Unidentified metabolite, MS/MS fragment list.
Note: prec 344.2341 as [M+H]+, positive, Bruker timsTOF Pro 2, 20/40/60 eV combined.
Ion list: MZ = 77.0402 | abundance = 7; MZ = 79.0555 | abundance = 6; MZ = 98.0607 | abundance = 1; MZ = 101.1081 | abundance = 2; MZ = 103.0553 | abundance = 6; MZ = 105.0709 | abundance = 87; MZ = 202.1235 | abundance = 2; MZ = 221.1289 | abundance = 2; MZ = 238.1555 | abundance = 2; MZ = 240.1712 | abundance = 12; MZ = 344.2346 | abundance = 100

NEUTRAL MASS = 343.2260
PRECURSOR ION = C20H30N3O2+
FRAGMENTS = 240.1712 C12H22N3O2+; 105.0709 C8H9+; 103.0553 C8H7+; 79.0555 C6H7+; 77.0402 C6H5+
DIAGNOSTIC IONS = 77.0402 = phenyl
FORMULA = C20H29N3O2
RDBE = 8
GROUPS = amide; lactam; tertiary amine; benzene ring
SMILES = c1ccc(C)c(CN2CCCN(C(=O)CC3CCCC(=O)N3)CC2)c1
